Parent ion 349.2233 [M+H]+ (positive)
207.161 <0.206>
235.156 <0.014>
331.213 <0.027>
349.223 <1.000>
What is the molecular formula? C18H28N4O3. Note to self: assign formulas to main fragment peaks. 207.161 C11H19N4+. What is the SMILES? n1nc(C2CCN(C(=O)C(O)C3CCOCC3)CC2)n2c1CCCC2. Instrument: Orbitrap ID-X. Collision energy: 20% (normalized).
